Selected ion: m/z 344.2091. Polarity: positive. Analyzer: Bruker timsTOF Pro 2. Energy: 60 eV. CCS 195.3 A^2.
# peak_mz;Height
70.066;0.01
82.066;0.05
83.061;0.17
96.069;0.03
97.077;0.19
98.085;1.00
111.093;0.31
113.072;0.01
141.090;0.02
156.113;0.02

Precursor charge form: [M+H]+
Candidate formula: C18H25N5O2
Which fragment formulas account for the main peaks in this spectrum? 111.093 C6H11N2+; 98.085 C5H10N2+; 97.077 C5H9N2+; 83.061 C4H7N2+; 82.066 C5H8N+
SMILES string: CC(C)c1ccc(-c2noc(CN3CCN(CC(N)=O)CC3)n2)cc1
